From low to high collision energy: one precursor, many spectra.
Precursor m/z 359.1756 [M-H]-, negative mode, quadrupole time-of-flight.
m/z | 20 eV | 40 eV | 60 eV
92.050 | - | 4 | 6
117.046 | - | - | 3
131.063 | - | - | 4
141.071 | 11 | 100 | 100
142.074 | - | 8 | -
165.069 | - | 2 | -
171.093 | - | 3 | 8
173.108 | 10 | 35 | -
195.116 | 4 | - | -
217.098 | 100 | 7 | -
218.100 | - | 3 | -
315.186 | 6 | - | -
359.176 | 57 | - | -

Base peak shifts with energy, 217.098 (C12H13N2O2-) first, then 141.071 (C11H9-) at the top of the ramp.
Q: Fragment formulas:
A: 217.098 C12H13N2O2-, 173.108 C11H13N2-, 141.071 C11H9-
Q: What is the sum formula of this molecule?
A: C23H24N2O2
Q: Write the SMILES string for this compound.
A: CC1(Cc2cccc3ccccc23)CCCN1Cc1ncccc1C(=O)O
